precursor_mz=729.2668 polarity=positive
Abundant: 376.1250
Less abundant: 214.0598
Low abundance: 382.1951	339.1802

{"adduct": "[2M+Na]+", "formula": "C19H19N3O4", "smiles": "Cc1ccccc1C(CC(=O)O)NC(=O)Cn1c(=O)[nH]c2ccccc21", "instrument": "Bruker timsTOF Pro 2", "collision_energy": "40 eV", "ccs": "262.7"}
